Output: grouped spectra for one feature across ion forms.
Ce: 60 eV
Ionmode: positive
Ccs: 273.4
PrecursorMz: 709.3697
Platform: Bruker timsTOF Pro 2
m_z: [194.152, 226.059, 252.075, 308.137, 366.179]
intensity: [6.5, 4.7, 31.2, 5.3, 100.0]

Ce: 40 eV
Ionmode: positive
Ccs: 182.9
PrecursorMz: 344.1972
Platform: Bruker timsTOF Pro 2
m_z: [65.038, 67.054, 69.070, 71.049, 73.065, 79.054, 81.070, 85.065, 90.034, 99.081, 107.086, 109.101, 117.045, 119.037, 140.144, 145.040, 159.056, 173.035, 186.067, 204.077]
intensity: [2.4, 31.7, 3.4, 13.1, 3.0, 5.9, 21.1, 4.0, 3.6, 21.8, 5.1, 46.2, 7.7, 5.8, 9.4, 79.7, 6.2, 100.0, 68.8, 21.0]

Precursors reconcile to 343.1902 from 709.3697 as [2M+Na]+; 343.1899 from 344.1972 as [M+H]+.
Proposed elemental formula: C19H25N3O3
Write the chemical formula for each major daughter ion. from the [2M+Na]+ precursor, 366.179 C19H25N3NaO3+, 308.137 C16H19N3NaO2+, 252.075 C12H11N3NaO2+, 226.059 C10H9N3NaO2+, 194.152 C10H21NNaO+
Give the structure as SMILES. CCC1(CC)C(OC)CC1N(C)C(=O)c1n[nH]c2ccccc2c1=O
